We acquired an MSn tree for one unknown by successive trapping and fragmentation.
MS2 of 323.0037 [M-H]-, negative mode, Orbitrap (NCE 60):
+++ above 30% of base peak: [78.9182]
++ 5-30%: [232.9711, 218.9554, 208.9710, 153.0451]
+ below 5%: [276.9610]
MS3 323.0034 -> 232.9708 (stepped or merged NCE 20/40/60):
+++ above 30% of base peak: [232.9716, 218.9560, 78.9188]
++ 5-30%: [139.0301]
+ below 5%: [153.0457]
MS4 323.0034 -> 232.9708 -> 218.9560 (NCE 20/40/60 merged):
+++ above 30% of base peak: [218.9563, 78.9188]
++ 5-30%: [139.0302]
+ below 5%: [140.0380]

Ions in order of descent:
C13H12BrN2O3- -(C3H6O3)-> C10H6BrN2- -(CH2)-> C9H4BrN2-
Formula: C13H13BrN2O3
Known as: ethyl 3-(acetylamino)-5-bromo-1H-indole-2-carboxylate
In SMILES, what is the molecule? CCOC(=O)c1[nH]c2ccc(Br)cc2c1NC(C)=O
